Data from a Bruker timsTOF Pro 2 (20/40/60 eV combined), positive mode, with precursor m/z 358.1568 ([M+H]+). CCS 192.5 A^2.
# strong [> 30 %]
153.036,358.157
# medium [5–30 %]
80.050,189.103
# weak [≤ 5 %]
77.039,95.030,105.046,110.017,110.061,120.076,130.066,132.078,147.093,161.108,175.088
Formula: C19H20FN3O3
Smiles: COc1ccc(C(=O)NCC2CC(=O)N(C)C2c2ccncc2)c(F)c1
